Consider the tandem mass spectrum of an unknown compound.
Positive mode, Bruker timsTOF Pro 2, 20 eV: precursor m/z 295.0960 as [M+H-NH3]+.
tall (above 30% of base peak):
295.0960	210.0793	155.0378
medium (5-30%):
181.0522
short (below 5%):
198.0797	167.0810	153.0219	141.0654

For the [M+H-NH3]+ case the neutral comes to 295.0960 + 16.0193 = 311.1153 Da.
Of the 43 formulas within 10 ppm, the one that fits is C13H18ClN5O2 (+1.2 ppm, RDBE 7).
Fragments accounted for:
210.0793 C10H13ClN3+, loss of C3H3NO2
181.0522 C9H10ClN2+, loss of C4H6N2O2
155.0378 C7H8ClN2+, loss of C6H8N2O2
Structural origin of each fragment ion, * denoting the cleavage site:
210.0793 *CN1CCN(c2cc(Cl)ccn2)CC1
181.0522 *CCN(CC*)c1cc(Cl)ccn1
We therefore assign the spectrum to NC(=O)NC(=O)CCN1CCN(c2cc(Cl)ccn2)CC1, a compound of formula C13H18ClN5O2.
